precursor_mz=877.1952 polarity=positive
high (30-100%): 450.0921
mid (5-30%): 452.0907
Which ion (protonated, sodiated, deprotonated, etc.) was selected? [2M+Na]+
exact_mass_neutral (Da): 427.1024
What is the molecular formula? C21H21N3O3S2
MS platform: Bruker timsTOF Pro 2
Energy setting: 20/40/60 eV combined
Collision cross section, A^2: 266.3
